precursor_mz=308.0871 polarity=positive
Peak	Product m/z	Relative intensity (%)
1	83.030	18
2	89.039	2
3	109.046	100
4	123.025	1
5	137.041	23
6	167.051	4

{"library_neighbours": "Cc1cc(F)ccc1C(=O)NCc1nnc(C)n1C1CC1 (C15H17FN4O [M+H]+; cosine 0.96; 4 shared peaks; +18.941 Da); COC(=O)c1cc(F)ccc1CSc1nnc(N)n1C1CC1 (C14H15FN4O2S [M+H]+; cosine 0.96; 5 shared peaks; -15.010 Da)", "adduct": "[M+H]+", "candidate_formulas": "C16H18ClNOS (+0.2 ppm), C14H14FN3O2S (+2.4 ppm), C12H19FNO3PS (-2.9 ppm), C12H16F2NO4P (+4.3 ppm), C14H17N3OS2 (-4.8 ppm); 51 CHNOPSFCl formulas within 10 ppm", "formula": "C14H14FN3O2S", "precursor_ion": "C14H15FN3O2S+", "fragments": "167.051 C9H8FO2+; 137.041 C8H6FO+; 109.046 C7H6F+", "rdbe": "9", "smiles": "COC(=O)c1cc(F)ccc1CSc1nncn1C1CC1", "instrument": "Bruker timsTOF Pro 2", "collision_energy": "60 eV", "ccs": "164.8"}
